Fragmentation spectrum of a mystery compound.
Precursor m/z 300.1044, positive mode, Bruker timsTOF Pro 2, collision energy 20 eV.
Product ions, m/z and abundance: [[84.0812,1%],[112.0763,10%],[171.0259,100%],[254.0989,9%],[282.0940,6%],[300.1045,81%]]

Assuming [M+H]+, what neutral mass results? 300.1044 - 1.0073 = 299.0971 Da.
Of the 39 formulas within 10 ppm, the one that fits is C14H15F2NO4 (+0.7 ppm, RDBE 7).
Interpretation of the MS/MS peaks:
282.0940 C14H14F2NO3+, loss of water (H2O)
254.0989 C13H14F2NO2+, loss of formic acid (or H2O + CO) (CH2O2)
171.0259 C8H5F2O2+, loss of C6H11NO2
112.0763 C6H10NO+, loss of C8H6F2O3
Output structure O=C(O)C1CCN(C(=O)c2cccc(OC(F)F)c2)CC1, formula C14H15F2NO4.
